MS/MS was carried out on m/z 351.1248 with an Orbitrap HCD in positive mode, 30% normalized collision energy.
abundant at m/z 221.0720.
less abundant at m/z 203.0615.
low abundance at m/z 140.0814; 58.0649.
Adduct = [M+H]+
Formula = C19H15FN4O2
Fragments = 203.0615 C11H8FN2O+
Smiles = Cc1cc(C(=O)Nc2ccc3c(c2)C(=O)NC3)nn1-c1ccc(F)cc1
